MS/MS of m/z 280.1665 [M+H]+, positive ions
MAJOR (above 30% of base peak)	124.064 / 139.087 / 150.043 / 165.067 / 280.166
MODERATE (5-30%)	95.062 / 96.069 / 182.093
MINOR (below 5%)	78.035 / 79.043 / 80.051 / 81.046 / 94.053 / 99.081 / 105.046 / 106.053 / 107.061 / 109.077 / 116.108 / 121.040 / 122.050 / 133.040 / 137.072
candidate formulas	C14H21N3O3 (+3.3 ppm), C12H18FN7 (-5.5 ppm), C9H22ClN7O (+6.4 ppm), C8H22N7O2P (+7.0 ppm), C9H19F2N7O (-9.6 ppm); 12 CHNOPSFCl formulas within 10 ppm
formula	C14H21N3O3
rdbe	6
smiles	COc1ncc(C)cc1NC(=O)NC1(C)CCOCC1
name	3-(2-methoxy-5-methylpyridin-3-yl)-1-(4-methyloxan-4-yl)urea
instrument	Bruker timsTOF Pro 2
collision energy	stepped 20/40/60 eV
ccs	175.4
